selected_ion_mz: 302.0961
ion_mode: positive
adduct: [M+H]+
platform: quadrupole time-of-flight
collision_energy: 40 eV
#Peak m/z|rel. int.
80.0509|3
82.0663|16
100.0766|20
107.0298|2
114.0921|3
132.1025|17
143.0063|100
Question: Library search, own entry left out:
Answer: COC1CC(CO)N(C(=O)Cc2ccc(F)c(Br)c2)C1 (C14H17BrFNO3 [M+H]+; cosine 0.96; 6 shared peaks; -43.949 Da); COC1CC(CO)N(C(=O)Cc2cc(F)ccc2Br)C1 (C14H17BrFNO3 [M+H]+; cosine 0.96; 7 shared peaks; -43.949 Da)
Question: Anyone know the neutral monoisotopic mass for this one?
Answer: 301.0881
Question: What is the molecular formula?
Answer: C14H17ClFNO3
Question: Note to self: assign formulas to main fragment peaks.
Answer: 143.0063 C7H5ClF+; 132.1025 C6H14NO2+; 100.0766 C5H10NO+; 82.0663 C5H8N+
Question: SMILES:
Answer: c1(F)ccc(CC(=O)N2CC(OC)CC2CO)c(Cl)c1
